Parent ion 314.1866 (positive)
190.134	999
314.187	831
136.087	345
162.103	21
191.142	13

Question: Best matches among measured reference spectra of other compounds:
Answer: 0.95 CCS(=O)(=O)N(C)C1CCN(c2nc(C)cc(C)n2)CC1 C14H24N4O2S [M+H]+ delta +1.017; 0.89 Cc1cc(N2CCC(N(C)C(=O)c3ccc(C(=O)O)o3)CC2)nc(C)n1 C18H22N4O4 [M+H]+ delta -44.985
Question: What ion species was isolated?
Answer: [M+H]+
Question: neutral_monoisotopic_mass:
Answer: 313.1790
Question: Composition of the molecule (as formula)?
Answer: C18H23N3O2
Question: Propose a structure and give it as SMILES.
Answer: COc1ccc(OC2CCN(c3ncc(C)c(C)n3)CC2)cc1
Question: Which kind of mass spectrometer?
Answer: Orbitrap ID-X
Question: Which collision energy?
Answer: NCE 20
